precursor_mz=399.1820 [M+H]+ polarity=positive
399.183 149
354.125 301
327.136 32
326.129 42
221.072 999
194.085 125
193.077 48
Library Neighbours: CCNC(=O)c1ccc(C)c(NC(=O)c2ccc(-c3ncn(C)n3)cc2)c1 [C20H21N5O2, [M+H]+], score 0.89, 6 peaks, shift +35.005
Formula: C24H22N4O2
Fragments: 354.125 C22H16N3O2+, 326.129 C21H16N3O+, 221.072 C14H9N2O+, 194.085 C13H10N2+, 193.077 C13H9N2+
Neutral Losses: C2H7N (dimethylamine or ethylamine) to 354.125
Smiles: CN(C)C(=O)Cc1ccc(NC(=O)c2ccc(-n3cnc4ccccc43)cc2)cc1
Name: 4-(1H-1,3-benzodiazol-1-yl)-N-{4-[(dimethylcarbamoyl)methyl]phenyl}benzamide
Instrument: Bruker timsTOF Pro 2
Collision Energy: 40 eV
Ccs: 195.7
